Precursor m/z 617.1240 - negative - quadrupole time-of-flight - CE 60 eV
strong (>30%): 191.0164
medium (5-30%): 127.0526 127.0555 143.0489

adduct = [2M-H]-
neutral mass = 309.0671
formula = C14H15NO5S
fragments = 127.0555 C10H7-
smiles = CC(O)C(NS(=O)(=O)c1ccc2ccccc2c1)C(=O)O
name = 3-hydroxy-2-(naphthalene-2-sulfonamido)butanoic acid
